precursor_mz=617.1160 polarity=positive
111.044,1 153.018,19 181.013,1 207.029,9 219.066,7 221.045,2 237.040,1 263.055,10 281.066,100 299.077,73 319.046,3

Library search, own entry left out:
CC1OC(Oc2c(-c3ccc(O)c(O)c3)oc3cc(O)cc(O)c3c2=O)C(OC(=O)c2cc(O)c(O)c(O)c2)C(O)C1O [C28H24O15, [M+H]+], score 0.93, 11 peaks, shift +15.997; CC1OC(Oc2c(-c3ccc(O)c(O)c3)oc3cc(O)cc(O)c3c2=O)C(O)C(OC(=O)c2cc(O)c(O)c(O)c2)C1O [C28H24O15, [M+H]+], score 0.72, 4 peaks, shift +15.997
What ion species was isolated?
[M+H]+
What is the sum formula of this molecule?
C28H24O16
Precursor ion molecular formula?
C28H25O16+
Determine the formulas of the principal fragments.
299.077 C13H15O8+; 281.066 C13H13O7+; 153.018 C7H5O4+
RDB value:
17
What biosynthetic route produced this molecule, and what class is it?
Shikimates and Phenylpropanoids; Flavonoids
Enter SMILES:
CC1OC(Oc2c(-c3cc(O)c(O)c(O)c3)oc3cc(O)cc(O)c3c2=O)C(OC(=O)c2cc(O)c(O)c(O)c2)C(O)C1O
Q: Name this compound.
Gallomyricitrin
MS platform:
Orbitrap ID-X
CE:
NCE 15%
